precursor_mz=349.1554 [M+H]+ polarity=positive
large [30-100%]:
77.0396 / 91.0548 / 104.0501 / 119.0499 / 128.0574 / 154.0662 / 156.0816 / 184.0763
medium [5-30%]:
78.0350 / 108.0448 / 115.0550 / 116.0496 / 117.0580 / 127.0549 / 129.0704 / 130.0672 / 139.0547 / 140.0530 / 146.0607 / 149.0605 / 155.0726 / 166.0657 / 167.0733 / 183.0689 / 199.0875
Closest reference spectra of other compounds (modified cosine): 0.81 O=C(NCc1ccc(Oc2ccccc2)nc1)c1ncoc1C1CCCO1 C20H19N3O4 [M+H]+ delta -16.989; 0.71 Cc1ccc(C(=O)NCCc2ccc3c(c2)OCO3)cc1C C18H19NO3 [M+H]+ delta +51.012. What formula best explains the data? C21H20N2O3. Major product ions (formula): 156.0816 C11H10N+, 91.0548 C7H7+, 77.0396 C6H5+. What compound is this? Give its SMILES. COCc1ccccc1C(=O)NCc1ccc(Oc2ccccc2)nc1. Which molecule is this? 2-(methoxymethyl)-N-[(6-phenoxypyridin-3-yl)methyl]benzamide. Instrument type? Bruker timsTOF Pro 2. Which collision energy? 60 eV. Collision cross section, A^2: 187.8.
